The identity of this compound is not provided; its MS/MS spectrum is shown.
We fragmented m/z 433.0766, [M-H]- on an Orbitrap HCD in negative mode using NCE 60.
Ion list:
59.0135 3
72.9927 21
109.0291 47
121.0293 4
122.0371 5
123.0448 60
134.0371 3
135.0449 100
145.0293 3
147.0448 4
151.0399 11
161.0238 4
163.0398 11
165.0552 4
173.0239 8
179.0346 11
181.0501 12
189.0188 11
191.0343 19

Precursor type [M-H]-; M(neutral) = 433.0766 + 1.0073 = 434.0839 Da.
Candidates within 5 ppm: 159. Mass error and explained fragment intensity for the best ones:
C14H19N4O10P 0.0 ppm, 100%
C17H10N10O5 +0.7 ppm, 100%
C20H18O11 -2.4 ppm, 100%
Coverage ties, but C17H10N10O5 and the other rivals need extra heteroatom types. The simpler C20H18O11 is right (-2.4 ppm; RDBE 12).
Here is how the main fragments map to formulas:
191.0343 C10H7O4-, loss of C10H10O7
189.0188 C10H5O4-, loss of C10H12O7
181.0501 C9H9O4-, loss of C11H8O7
179.0346 C9H7O4-, loss of C11H10O7; caffeate
151.0399 C8H7O3-, loss of C12H10O8
135.0449 C8H7O2-, loss of C12H10O9
123.0448 C7H7O2-, loss of C13H10O9
109.0291 C6H5O2-, loss of C14H12O9
72.9927 C2HO3-, loss of C18H16O8
This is Fukinolic acid (C20H18O11): O=C(C=Cc1ccc(O)c(O)c1)OC(C(=O)O)C(O)(Cc1ccc(O)c(O)c1)C(=O)O
Which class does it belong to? Hydroxycinnamic acids and derivatives
